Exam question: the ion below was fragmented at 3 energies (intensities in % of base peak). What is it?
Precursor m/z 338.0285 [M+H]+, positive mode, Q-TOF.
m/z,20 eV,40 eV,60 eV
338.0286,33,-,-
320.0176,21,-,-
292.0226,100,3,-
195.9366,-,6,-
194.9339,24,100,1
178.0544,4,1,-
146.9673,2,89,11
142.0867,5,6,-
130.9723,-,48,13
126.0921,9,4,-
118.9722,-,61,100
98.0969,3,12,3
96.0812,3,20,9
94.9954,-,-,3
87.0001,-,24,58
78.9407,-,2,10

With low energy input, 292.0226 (C11H15ClNO2S2+) is the prominent product ion; with high energy input, 118.9722 (C4H4ClS+) is.
- Assign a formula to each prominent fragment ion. 320.0176 C12H15ClNO3S2+; 292.0226 C11H15ClNO2S2+; 194.9339 C5H4ClO2S2+; 130.9723 C5H4ClS+; 118.9722 C4H4ClS+; 98.0969 C6H12N+; 96.0812 C6H10N+
- What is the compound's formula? C12H16ClNO4S2
- Which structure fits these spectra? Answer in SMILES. Cc1cc(S(=O)(=O)N2CCC(C(=O)O)C(C)C2)sc1Cl
